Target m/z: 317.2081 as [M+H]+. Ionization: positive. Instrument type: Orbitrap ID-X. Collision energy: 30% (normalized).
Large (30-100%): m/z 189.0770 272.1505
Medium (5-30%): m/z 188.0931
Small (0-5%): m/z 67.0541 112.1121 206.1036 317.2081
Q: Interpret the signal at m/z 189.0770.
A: C9H9N4O+
Q: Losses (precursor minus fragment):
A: C2H7N (dimethylamine or ethylamine) to 272.1505
Q: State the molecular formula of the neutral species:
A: C16H24N6O
Q: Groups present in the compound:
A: amide, tertiary amine, pyrazole
Q: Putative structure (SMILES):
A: Cc1nn(C)c(-n2cccn2)c1C(=O)NC1CCCC1N(C)C
